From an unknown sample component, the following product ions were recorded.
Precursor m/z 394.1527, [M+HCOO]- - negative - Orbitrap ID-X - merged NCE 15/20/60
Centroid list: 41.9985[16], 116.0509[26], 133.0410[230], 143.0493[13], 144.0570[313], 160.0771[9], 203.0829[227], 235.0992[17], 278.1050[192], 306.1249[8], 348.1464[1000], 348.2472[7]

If [M+HCOO]- is correct, the neutral compound is 394.1527 - 44.9982 = 349.1545 Da.
Even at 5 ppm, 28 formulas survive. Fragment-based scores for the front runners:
C10H21FN9O2P +1.5 ppm, 100%
C19H19N5O2 +1.8 ppm, 100%
C11H23N7O4S +3.6 ppm, 73%
C14H20ClN9 +4.2 ppm, 89%
Result: C19H19N5O2 (+1.8 ppm, RDBE 13). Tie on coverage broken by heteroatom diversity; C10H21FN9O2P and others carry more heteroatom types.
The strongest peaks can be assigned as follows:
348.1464 C19H18N5O2-, loss of formic acid from the adduct (CH2O2)
278.1050 C15H12N5O-, loss of C5H8O3
203.0829 C11H11N2O2-, loss of C9H9N3O2
144.0570 C8H6N3-, loss of C12H14N2O4
133.0410 C7H5N2O-, loss of C13H15N3O3
Fragment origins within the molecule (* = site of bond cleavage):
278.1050 *Nc1cccc(NC(=O)c2cccc(-c3ncn[nH]3)c2)c1
203.0829 *C(=O)Nc1cccc(NC(=O)C(C)C)c1
144.0570 *c1cccc(-c2ncn[nH]2)c1
All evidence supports C19H19N5O2 with the connectivity CC(C)C(=O)Nc1cccc(NC(=O)c2cccc(-c3ncn[nH]3)c2)c1.
